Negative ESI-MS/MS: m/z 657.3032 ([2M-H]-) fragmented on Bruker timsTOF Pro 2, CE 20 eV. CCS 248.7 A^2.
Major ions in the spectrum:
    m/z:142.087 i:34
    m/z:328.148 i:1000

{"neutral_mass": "329.1551", "formula": "C15H21F2N3O3", "rdbe": "6", "groups": "carboxylic acid, amide, pyrazole", "smiles": "Cc1nn(C(F)F)c(C)c1CC(=O)NC1(C(=O)O)CCCCC1", "name": "1-{2-[1-(difluoromethyl)-3,5-dimethyl-1H-pyrazol-4-yl]acetamido}cyclohexane-1-carboxylic acid"}
